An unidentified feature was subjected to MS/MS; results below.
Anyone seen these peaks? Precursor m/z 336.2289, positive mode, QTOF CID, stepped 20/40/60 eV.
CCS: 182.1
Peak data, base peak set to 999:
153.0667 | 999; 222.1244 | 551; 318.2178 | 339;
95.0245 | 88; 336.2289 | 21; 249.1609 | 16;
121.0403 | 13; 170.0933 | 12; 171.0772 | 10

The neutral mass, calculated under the [M+H]+ assumption, is 336.2289 - 1.0073 = 335.2216 Da.
Formula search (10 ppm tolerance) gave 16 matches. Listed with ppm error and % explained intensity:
C18H29N3O3 +2.2 ppm, 100%
C16H34NO4P -2.7 ppm, 100%
C17H34ClNO3 -3.3 ppm, 99%
Rather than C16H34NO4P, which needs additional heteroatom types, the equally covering C18H29N3O3 is selected (+2.2 ppm, RDBE 6).
My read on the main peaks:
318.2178 C18H28N3O2+, loss of water (H2O)
222.1244 C11H16N3O2+, loss of C7H14O
153.0667 C7H9N2O2+, loss of C11H21NO
95.0245 C4H3N2O+, loss of C14H27NO2
Product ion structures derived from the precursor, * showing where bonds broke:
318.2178 *C1(C)CCCCC1C1CCCN1C(=O)c1ccn(CCOC)n1
222.1244 *C1CCCN1C(=O)c1ccn(CCOC)n1
153.0667 *C(=O)c1ccn(CCOC)n1
95.0245 *C(=O)c1ccn(*)n1
We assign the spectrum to 2-{1-[1-(2-methoxyethyl)-1H-pyrazole-3-carbonyl]pyrrolidin-2-yl}-1-methylcyclohexan-1-ol, formula C18H29N3O3, SMILES COCCn1ccc(C(=O)N2CCCC2C2CCCCC2(C)O)n1.
